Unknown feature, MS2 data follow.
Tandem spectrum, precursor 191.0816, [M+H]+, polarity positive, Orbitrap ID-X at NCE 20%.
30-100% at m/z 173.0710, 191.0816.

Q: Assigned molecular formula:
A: C10H10N2O2
Q: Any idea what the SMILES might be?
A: [nH]1c(C(C)O)nc(=O)c2ccccc12
Q: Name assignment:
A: Chrysogine
Q: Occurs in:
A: Penicillium chrysogenum, Gibberella pulicaris, Fusarium roseum
